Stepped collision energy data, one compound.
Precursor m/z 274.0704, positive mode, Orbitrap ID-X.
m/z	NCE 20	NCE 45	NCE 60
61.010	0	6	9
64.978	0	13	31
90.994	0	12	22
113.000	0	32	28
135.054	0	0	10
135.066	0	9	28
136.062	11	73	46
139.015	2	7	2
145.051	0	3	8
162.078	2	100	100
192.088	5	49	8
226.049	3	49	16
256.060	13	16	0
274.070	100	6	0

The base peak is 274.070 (C8H13N5O4P+) when the collision energy is low and 162.078 (C7H8N5+) when it is high.
So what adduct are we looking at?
[M+H]+
Assigned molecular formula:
C8H12N5O4P
Structure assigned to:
Adefovir
Q: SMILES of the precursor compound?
n1cn(CCOCP(=O)(O)O)c2ncnc(N)c12
